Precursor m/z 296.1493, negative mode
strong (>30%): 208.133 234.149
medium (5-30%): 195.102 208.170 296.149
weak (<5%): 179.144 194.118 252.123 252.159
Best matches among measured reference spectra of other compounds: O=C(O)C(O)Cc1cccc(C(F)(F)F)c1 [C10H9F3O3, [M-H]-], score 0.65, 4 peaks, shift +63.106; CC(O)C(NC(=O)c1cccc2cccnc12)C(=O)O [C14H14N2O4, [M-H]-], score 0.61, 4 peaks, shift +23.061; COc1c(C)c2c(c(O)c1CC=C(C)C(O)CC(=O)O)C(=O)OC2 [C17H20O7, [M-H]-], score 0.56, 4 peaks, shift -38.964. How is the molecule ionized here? [M-H]-. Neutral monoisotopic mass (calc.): 297.1576. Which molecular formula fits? C15H23NO5. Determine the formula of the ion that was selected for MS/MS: C15H22NO5-. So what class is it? Organic acids and derivatives > Carboxylic acids and derivatives > Amino acids, peptides, and analogues. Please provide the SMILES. CCCCCCC1=C(C)C(=O)N(C(C(=O)O)C(C)O)C1=O. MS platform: Orbitrap ID-X. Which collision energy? 20% (normalized).
